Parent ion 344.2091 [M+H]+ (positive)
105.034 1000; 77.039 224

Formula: C18H25N5O2
Smiles: CN(Cc1nnn(CC(O)C2CCCCC2)n1)C(=O)c1ccccc1
Name: N-{[2-(2-cyclohexyl-2-hydroxyethyl)-2H-1,2,3,4-tetrazol-5-yl]methyl}-N-methylbenzamide
Instrument: Bruker timsTOF Pro 2
Collision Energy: 40 eV
Ccs: 190.9
